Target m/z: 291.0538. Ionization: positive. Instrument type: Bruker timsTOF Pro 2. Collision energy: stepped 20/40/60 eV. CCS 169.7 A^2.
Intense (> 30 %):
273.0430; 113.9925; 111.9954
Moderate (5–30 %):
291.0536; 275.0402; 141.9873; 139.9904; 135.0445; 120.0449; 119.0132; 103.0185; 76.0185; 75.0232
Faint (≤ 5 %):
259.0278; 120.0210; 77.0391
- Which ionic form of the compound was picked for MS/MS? [M+H]+
- Possible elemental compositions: C8H14F3N2O2PS (-0.2 ppm), C14H11ClN2O3 (+2.4 ppm), C14H11ClF4 (-7.0 ppm); 62 CHNOPSFCl formulas within 10 ppm
- Suggest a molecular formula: C14H11ClN2O3
- Which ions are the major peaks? 273.0430 C14H10ClN2O2+, 139.9904 C6H3ClNO+, 135.0445 C8H7O2+, 120.0449 C7H6NO+, 119.0132 C7H3O2+, 111.9954 C5H3ClN+, 103.0185 C7H3O+, 76.0185 C5H2N+
- Fingerprint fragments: 77.0391 = phenyl
- Which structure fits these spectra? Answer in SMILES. COC(=O)c1ccc(NC(=O)c2cc(Cl)ccn2)cc1
